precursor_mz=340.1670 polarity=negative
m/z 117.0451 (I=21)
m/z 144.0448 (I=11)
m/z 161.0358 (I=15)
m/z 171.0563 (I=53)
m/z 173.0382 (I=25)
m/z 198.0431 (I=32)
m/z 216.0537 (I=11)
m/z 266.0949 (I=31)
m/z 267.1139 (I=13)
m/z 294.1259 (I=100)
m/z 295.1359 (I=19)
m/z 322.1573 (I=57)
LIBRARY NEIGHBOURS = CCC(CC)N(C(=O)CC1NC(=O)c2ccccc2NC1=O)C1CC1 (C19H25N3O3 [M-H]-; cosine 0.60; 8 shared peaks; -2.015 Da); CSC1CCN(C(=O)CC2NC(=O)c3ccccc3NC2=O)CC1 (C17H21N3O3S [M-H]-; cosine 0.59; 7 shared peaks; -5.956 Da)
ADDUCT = [M-H]-
CANDIDATE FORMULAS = C19H23N3O3 (+1.0 ppm), C15H29ClFNO4 (-7.7 ppm), C11H24FN5O6 (+9.4 ppm); 42 CHNOPSFCl formulas within 10 ppm
FORMULA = C19H23N3O3
FRAGMENTS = 322.1573 C19H20N3O2-; 294.1259 C17H16N3O2-; 267.1139 C16H15N2O2-; 266.0949 C15H12N3O2-; 198.0431 C11H6N2O2-; 171.0563 C10H7N2O-; 161.0358 C8H5N2O2-; 117.0451 C7H5N2-
SMILES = O=C1NC(CC(=O)N(C2CCC2)C2CCC2)C(=O)Nc2ccccc21
INSTRUMENT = Bruker timsTOF Pro 2
COLLISION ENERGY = 40 eV
CCS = 183.4
